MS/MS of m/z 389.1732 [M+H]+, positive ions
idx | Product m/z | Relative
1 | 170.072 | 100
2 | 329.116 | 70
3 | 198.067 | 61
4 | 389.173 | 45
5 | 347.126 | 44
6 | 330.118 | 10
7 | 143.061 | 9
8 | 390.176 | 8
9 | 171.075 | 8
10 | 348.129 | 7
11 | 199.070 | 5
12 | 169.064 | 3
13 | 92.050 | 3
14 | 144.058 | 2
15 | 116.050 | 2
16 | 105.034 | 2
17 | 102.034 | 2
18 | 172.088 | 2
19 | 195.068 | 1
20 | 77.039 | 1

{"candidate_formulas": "C23H23F3O2 (+2.3 ppm), C21H20N6O2 (+3.0 ppm), C10H26ClFN10OS (-6.5 ppm), C13H27F2N4O5P (-7.2 ppm), C16H29N4O3PS (-10.0 ppm); 111 CHNOPSFCl formulas within 10 ppm", "formula": "C21H20N6O2", "precursor_ion": "C21H21N6O2+", "fragments": "329.116 C18H13N6O+; 198.067 C11H8N3O+; 170.072 C10H8N3+", "groups": "amide, aniline nitrogen, benzene ring, furan, pyrazole, pyrimidine", "smiles": "CC(C)n1nc(-c2ccco2)cc1NC(=O)c1cccc(Nc2ncccn2)c1", "instrument": "Bruker timsTOF Pro 2", "collision_energy": "stepped 20/40/60 eV", "ccs": "200.5"}
